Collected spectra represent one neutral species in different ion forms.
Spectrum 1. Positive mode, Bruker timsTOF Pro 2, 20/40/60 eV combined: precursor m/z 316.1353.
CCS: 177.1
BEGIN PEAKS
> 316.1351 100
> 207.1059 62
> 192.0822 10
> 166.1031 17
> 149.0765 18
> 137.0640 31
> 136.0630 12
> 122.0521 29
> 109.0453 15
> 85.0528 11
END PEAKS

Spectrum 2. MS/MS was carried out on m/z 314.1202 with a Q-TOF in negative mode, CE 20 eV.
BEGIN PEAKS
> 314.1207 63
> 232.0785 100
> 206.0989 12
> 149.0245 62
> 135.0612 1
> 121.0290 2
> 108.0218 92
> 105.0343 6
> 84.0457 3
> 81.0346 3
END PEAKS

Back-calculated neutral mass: 315.1280 from 316.1353 as [M+H]+; 315.1275 from 314.1202 as [M-H]-.
FORMULA	C18H18FNO3
FRAGMENTS	from the [M+H]+ precursor, 207.1059 C12H14FNO+, 166.1031 C10H13FN+, 149.0765 C10H10F+, 137.0640 C8H8FN+, 122.0521 C8H7F+
SMILES	O=C(COc1ccccc1O)N1CCC(c2ccc(F)cc2)C1
NAME	1-[3-(4-fluorophenyl)pyrrolidin-1-yl]-2-(2-hydroxyphenoxy)ethan-1-one
